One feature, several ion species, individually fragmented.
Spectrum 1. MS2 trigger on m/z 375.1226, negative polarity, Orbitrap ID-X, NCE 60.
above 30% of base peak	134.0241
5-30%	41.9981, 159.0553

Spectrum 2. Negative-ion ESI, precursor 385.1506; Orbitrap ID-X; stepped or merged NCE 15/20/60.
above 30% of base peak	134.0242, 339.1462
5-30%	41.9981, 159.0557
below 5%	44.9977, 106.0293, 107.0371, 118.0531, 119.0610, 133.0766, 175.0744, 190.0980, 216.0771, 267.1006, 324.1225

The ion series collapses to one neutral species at 340.1532 from 375.1226 as [M+Cl]-; 340.1524 from 385.1506 as [M+HCOO]-.
Formula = C18H20N4O3
Fragments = from the [M+Cl]- precursor, 134.0241 C7H4NO2-; 41.9981 CNO-
Smiles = COc1ccc(NC(=O)Cn2c(C)cc(-c3nnc(C)o3)c2C)cc1
